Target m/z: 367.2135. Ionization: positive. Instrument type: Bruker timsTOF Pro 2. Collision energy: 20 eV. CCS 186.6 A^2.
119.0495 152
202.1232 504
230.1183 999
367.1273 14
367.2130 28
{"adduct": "[M+H]+", "formula": "C21H26N4O2", "groups": "amide; benzene ring; piperidine; pyrimidine", "smiles": "n1c(C)cc(CNC(=O)C2CCCCN2C(=O)c2ccccc2C)nc1C"}
